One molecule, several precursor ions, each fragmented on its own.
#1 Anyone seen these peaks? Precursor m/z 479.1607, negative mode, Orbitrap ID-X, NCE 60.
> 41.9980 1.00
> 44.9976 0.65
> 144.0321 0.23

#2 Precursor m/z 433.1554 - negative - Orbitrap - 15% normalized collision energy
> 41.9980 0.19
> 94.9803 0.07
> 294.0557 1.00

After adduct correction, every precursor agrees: 434.1625 from 479.1607 as [M+HCOO]-; 434.1627 from 433.1554 as [M-H]-.
Question: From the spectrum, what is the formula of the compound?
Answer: C20H26N4O5S
Question: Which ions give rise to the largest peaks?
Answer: from the [M+HCOO]- precursor, 41.9980 CNO-
Question: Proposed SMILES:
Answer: CC1CCC(NC(=O)c2nnc(-c3ccc(S(=O)(=O)N4CCOCC4)cc3)o2)CC1
Question: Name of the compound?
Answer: N-(4-METHYLCYCLOHEXYL)-5-[4-(MORPHOLINE-4-SULFONYL)PHENYL]-1,3,4-OXADIAZOLE-2-CARBOXAMIDE
